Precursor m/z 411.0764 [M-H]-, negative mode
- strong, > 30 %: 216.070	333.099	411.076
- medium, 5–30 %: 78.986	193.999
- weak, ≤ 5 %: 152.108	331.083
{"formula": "C16H20ClF3N2O3S", "fragments": "333.099 C15H17ClF3N2O-; 331.083 C15H15ClF3N2O-; 216.070 C9H14NO3S-; 193.999 C7H4ClF3N-; 78.986 CH3O2S-", "rdbe": "6", "smiles": "CS(=O)(=O)N(CC(=O)Nc1cc(C(F)(F)F)ccc1Cl)C1CCCCC1", "instrument": "Orbitrap ID-X", "collision_energy": "20% (normalized)"}
